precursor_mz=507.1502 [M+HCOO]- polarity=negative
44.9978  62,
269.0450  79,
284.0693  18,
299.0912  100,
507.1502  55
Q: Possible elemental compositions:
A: C23H26O10 (-1.3 ppm), C23H22F4N4S (+4.0 ppm), C19H22N6O8 (+4.5 ppm); 157 CHNOPSFCl formulas within 5 ppm
Q: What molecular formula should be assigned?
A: C23H26O10
Q: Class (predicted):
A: Furanoisoflavonoids
Q: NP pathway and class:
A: Shikimates and Phenylpropanoids; Isoflavonoids; Pterocarpan
Q: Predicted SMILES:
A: COc1ccc2c(c1OC)OC1c3ccc(OC4OC(CO)C(O)C(O)C4O)cc3OCC21
Q: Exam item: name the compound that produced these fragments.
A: Methylnissolin-3-O-glucoside
Q: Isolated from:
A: Astragalus mongholicus
Q: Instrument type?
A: Orbitrap ID-X
Q: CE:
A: merged NCE 15/20/60
